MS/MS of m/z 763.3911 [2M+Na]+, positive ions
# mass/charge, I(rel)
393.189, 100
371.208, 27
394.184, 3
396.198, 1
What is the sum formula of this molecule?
C20H26N4O3
Assign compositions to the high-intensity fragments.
393.189 C20H26N4NaO3+
Instrument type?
Bruker timsTOF Pro 2
CE:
20 eV
CCS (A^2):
272.0
